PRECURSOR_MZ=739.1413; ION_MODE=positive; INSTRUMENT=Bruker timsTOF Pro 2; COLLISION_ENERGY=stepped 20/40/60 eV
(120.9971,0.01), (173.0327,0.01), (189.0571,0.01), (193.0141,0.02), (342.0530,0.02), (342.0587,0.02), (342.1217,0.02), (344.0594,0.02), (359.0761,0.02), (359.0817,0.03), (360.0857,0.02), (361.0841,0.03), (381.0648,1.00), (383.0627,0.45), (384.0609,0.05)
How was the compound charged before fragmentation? [2M+Na]+. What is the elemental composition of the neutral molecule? C15H19ClN2O4S. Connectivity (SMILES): NC(=O)c1cc(NC(=O)CCS(=O)(=O)C2CCCC2)ccc1Cl.
